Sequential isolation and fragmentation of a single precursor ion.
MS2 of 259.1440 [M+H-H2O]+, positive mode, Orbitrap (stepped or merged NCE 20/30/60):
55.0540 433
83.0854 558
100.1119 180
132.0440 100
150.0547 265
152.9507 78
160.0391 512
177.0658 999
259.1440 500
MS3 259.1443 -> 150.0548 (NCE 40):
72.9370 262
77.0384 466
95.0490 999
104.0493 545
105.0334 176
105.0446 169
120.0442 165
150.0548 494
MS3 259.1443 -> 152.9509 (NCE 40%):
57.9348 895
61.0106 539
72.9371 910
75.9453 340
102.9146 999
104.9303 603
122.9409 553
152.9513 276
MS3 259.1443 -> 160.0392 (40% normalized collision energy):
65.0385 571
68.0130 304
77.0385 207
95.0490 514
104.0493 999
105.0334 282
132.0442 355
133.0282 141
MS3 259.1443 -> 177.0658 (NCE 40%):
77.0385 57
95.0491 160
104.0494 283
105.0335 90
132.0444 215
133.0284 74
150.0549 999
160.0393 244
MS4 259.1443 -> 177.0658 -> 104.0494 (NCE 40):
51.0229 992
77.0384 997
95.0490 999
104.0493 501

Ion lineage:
C15H19N2O2+ -(C6H13N)-> C9H6NO2+
C15H19N2O2+ -(C6H10)-> C9H9N2O2+ -(C2H3NO2)-> C7H6N+
FORMULA: C15H20N2O3
SMILES: c1cccc2onc(CC(=O)NC(C)(C)C(C)(C)O)c12
